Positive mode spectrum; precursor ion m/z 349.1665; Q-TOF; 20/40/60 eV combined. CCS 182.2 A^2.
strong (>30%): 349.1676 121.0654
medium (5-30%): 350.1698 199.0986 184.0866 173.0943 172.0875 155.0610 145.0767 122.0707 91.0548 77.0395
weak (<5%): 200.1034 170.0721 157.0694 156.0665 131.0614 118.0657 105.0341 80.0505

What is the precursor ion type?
[M+H]+
Possible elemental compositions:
C20H20N4O2 (+1.7 ppm), C15H20F4N4O (+5.5 ppm), C13H25N4O5P (+8.5 ppm); 64 CHNOPSFCl formulas within 10 ppm
From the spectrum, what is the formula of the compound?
C20H20N4O2
What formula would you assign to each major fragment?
199.0986 C11H11N4+; 184.0866 C11H10N3+; 172.0875 C10H10N3+; 155.0610 C10H7N2+; 145.0767 C9H9N2+; 121.0654 C8H9O+; 91.0548 C7H7+; 77.0395 C6H5+
Which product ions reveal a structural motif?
91.0548 = benzyl/tropylium, 77.0395 = phenyl
Identify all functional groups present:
amide; methoxy; benzene ring; pyridine; imidazole
Structure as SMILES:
COC(C(=O)N1CCc2nc[nH]c2C1c1cccnc1)c1ccccc1
Give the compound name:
(2R)-2-methoxy-2-phenyl-1-[4-(pyridin-3-yl)-3H,4H,5H,6H,7H-imidazo[4,5-c]pyridin-5-yl]ethan-1-one
